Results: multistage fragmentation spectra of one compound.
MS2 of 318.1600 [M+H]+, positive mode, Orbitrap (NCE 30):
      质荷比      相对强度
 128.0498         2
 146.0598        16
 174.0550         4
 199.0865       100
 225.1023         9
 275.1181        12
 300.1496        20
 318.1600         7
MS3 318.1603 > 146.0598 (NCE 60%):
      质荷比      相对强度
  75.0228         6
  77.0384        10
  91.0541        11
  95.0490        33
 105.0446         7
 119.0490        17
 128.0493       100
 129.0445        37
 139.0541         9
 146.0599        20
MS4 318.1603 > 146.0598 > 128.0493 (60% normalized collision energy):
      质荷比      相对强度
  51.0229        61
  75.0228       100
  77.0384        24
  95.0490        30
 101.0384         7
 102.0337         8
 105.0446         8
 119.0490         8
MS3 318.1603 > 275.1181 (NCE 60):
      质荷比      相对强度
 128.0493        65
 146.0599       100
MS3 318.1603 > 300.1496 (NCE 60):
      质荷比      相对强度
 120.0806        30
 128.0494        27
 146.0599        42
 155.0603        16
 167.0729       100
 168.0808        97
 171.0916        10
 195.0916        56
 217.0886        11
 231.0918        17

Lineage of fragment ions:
C20H20N3O+ -(C11H12N2)-> C9H8NO+ -(H2O)-> C9H6N+
C20H20N3O+ -(C2H5N)-> C18H15N2O+
C20H20N3O+ -(H2O)-> C20H18N3+
1. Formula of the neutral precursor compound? C20H19N3O
2. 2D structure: O=C(c1ccc2ccccc2n1)N1CCN(c2ccccc2)CC1
3. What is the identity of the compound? 2-[(4-phenyl-1-piperazinyl)carbonyl]quinoline
